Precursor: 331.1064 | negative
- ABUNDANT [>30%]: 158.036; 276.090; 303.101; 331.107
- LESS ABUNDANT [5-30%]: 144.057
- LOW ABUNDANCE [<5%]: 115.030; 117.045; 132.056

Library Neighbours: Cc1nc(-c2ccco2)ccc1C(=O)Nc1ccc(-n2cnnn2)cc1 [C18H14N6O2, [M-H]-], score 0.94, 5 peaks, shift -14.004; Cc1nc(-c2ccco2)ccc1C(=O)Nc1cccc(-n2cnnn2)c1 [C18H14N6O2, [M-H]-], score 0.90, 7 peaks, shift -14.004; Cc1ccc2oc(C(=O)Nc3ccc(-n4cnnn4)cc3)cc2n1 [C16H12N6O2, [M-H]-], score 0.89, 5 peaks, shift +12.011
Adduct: [M-H]-
Neutral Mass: 332.1134
Formula: C16H12N8O
Precursor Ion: C16H11N8O-
Groups: amide; benzene ring
Smiles: O=C(Nc1cccc(-n2cnnn2)c1)c1ccc(-n2cncn2)cc1
Name: N-[3-(1H-1,2,3,4-tetrazol-1-yl)phenyl]-4-(1H-1,2,4-triazol-1-yl)benzamide
Instrument: Bruker timsTOF Pro 2
Collision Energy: 20 eV
Ccs: 181.3
